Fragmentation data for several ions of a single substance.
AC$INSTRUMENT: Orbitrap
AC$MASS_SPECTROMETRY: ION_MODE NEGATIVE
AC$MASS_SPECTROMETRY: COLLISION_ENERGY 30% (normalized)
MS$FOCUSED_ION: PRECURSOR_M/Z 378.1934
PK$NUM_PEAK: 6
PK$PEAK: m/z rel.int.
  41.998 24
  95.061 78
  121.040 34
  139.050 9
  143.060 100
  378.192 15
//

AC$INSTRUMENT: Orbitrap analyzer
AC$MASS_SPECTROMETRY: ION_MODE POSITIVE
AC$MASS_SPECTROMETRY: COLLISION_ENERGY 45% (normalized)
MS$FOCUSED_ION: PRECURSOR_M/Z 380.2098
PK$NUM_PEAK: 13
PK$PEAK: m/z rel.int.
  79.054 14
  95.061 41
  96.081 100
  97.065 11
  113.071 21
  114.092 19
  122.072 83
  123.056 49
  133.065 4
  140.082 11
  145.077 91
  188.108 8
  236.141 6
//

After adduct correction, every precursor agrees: 379.2007 from 378.1934 as [M-H]-, 379.2025 from 380.2098 as [M+H]+.
{"formula": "C21H25N5O2", "fragments": "from the [M+H]+ precursor, 145.077 C9H9N2+, 123.056 C6H7N2O+, 122.072 C6H8N3+, 96.081 C6H10N+, 95.061 C5H7N2+", "smiles": "Cc1cc(CC(=O)NC2CC(Cn3ccnc3-c3ccccc3)CC2O)n[nH]1"}
